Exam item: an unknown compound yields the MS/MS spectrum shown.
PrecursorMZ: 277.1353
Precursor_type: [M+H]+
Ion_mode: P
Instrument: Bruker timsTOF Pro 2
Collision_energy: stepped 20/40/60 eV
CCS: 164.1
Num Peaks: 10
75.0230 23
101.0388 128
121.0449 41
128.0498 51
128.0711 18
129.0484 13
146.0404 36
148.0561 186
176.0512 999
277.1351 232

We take [M+H]+, so the intact neutral weighs 277.1353 - 1.0073 = 276.1280 Da.
Q: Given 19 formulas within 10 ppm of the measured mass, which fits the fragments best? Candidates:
C6H19F2N6O2P +1.8 ppm, 89%
C15H17FN2O2 +2.2 ppm, 99%
C8H14F2N8O +7.8 ppm, 89%
C10H20N4O3S +8.7 ppm, 84%
Final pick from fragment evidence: C15H17FN2O2, at +2.2 ppm, RDBE 8.
Here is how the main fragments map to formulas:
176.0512 C10H7FNO+, loss of C5H11NO
148.0561 C9H7FN+, loss of C6H11NO2
146.0404 C9H5FN+, loss of C6H13NO2
128.0498 C9H6N+, loss of C6H12FNO2
Interpreted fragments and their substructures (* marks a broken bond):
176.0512 *C(=O)c1cn(C)c2ccc(F)cc12
148.0561 *c1cn(C)c2ccc(F)cc12
146.0404 *c1cn(C)c2ccc(F)cc12
128.0498 *c1ccc2c(c1)c(*)cn2C
These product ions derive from CCOC1CN(C(=O)c2cn(C)c3ccc(F)cc23)C1, molecular formula C15H17FN2O2.
